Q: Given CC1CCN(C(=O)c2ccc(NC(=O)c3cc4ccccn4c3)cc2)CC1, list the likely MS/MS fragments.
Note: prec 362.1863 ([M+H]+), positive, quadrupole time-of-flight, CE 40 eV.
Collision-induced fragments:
strong (>30%): 118.0658 144.0451
medium (5-30%): 116.0502 263.0826
weak (<5%): 121.0287 126.0919
CCS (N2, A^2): 200.4
